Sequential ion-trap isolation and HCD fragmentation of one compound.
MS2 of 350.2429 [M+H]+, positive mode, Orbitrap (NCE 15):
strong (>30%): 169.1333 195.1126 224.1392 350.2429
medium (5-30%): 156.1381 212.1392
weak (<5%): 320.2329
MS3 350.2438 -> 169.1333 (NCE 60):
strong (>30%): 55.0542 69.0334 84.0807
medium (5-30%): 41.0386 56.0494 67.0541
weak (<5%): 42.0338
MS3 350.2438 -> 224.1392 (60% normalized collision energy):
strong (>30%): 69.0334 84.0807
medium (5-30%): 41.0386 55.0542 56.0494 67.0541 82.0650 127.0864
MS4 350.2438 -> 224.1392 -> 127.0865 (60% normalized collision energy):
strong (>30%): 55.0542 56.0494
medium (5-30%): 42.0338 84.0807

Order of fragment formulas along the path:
C19H32N3O3+ -(C10H15NO2)-> C9H17N2O+
C19H32N3O3+ -(C8H14O)-> C11H18N3O2+ -(C5H7NO)-> C6H11N2O+
- Empirical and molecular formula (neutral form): C19H31N3O3
- In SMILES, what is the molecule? CC(C)(CNC(=O)NC1CCN(C(=O)C2CC2)CC1)C1=CCOCC1
